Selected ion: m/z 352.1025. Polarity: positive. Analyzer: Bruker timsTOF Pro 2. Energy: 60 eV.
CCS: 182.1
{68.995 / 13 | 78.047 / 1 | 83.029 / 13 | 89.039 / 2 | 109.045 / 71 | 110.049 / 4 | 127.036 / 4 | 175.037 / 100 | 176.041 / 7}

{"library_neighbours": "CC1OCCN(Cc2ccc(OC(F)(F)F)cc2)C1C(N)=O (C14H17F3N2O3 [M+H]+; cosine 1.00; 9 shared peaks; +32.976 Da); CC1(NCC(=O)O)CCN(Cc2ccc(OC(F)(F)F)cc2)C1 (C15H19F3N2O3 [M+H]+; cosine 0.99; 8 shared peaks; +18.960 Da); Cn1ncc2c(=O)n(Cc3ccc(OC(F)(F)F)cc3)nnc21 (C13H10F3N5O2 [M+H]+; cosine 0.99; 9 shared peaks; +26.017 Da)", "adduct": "[M+H]+", "neutral_mass": "351.0943", "candidate_formulas": "C15H12F3N5O2 (+2.6 ppm), C12H22ClF3NO3P (-7.3 ppm), C10H10F5N9 (-7.7 ppm); 93 CHNOPSFCl formulas within 10 ppm", "formula": "C15H12F3N5O2", "smiles": "Cn1nnc2c(C(=O)NCc3ccc(OC(F)(F)F)cc3)ccnc21"}
